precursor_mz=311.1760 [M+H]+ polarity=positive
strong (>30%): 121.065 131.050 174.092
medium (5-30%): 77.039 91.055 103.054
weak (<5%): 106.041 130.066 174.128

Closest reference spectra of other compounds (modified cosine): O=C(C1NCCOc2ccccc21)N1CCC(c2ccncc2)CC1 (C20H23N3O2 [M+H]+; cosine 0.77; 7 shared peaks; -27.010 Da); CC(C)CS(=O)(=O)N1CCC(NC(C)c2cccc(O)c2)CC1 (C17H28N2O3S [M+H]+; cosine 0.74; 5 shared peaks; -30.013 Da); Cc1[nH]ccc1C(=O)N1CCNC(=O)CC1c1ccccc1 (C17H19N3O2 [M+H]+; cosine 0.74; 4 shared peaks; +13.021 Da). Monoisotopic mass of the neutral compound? 310.1681. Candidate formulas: C10H24FN6O2P (+1.6 ppm), C19H22N2O2 (+1.9 ppm), C18H27ClO2 (-4.0 ppm), C14H22F4N2O (+6.1 ppm), C14H20F2N6 (-9.8 ppm); 26 CHNOPSFCl formulas within 10 ppm. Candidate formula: C19H22N2O2. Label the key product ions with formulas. 174.092 C11H12NO+; 131.050 C9H7O+; 130.066 C9H8N+; 121.065 C8H9O+; 103.054 C8H7+; 91.055 C7H7+; 77.039 C6H5+. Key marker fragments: 91.055 = benzyl/tropylium; 77.039 = phenyl. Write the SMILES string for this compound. c1cccc(C2CC(=O)NCCN2Cc2cccc(OC)c2)c1. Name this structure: 1-[(3-methoxyphenyl)methyl]-7-phenyl-1,4-diazepan-5-one. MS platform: Bruker timsTOF Pro 2. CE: 40 eV. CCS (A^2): 176.2.
